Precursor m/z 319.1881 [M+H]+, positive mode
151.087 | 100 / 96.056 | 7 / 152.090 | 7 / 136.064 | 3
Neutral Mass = 318.1804
Candidate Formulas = C15H22N6O2 (+1.3 ppm), C20H27FS (-2.9 ppm), C9H24F2N6O4 (-5.9 ppm), C23H23F (+7.7 ppm); 24 CHNOPSFCl formulas within 10 ppm
Formula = C15H22N6O2
Name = 5-[(2S,4R)-4-methoxy-1-[1-methyl-3-(propan-2-yl)-1H-pyrazole-5-carbonyl]pyrrolidin-2-yl]-1H-1,2,4-triazole
Smiles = COC1CC(c2ncn[nH]2)N(C(=O)c2cc(C(C)C)nn2C)C1
Instrument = Bruker timsTOF Pro 2
Collision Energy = 40 eV
Ccs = 176.0
